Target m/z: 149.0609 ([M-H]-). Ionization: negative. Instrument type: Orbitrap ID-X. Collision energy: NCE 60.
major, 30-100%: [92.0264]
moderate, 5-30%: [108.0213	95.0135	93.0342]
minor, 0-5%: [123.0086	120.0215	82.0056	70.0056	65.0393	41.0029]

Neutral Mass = 150.0681
Precursor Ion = C9H9O2-
Fragments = 93.0342 C6H5O-, 92.0264 C6H4O-
Formula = C9H10O2
Rdbe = 5
Class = Organooxygen compounds / Carbonyl compounds
Groups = ketone, phenol, benzene ring
Smiles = CCC(=O)c1ccc(O)cc1
Name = 4'-Hydroxypropiophenone
